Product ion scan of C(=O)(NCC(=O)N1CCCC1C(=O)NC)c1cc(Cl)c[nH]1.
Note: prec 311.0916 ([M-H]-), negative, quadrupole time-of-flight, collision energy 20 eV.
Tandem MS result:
182.997,1.000 <C7H4ClN2O2->|311.092,0.511 <C13H16ClN4O3->
155.002,0.084 <C6H4ClN2O->|214.039,0.061 <C8H9ClN3O2->
153.067,0.051 <C7H9N2O2->|127.088,0.048 <C6H11N2O->
196.028,0.035 <C8H7ClN3O->|157.017,0.029 <C6H6ClN2O->
